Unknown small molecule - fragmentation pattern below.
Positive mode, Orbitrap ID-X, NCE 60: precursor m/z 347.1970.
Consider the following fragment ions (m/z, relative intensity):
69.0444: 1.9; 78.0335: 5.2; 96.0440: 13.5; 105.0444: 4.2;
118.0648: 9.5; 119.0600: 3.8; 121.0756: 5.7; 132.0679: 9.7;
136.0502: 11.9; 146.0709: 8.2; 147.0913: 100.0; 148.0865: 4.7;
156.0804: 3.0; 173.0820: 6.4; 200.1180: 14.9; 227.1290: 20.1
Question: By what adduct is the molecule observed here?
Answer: [M+H]+
Question: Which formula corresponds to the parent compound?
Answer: C20H22N6
Question: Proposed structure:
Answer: Cc1cccc(-c2nnc(C)c(N3CCN(c4ccccn4)CC3)n2)c1
Question: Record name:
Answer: 6-METHYL-3-(3-METHYLPHENYL)-5-[4-(PYRIDIN-2-YL)PIPERAZIN-1-YL]-1,2,4-TRIAZINE
